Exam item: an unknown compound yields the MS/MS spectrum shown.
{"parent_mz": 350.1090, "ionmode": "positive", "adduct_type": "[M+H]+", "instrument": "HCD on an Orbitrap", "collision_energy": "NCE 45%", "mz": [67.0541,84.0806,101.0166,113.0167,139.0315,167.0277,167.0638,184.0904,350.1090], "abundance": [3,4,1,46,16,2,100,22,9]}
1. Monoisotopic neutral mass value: 349.1016
2. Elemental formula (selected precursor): C17H21ClN3OS+
3. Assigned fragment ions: 184.0904 C8H14N3S+; 167.0638 C8H11N2S+; 139.0315 C8H8Cl+; 113.0167 C4H5N2S+; 84.0806 C5H10N+
4. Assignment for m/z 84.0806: C5H10N+
5. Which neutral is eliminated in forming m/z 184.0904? C9H7ClO
6. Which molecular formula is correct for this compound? C17H20ClN3OS
7. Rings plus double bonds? 9
8. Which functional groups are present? amide; benzene ring; pyrrolidine; thiazole; aryl chloride
9. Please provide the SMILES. O=C(CCc1cccc(Cl)c1)NCC1CCCN1c1nccs1
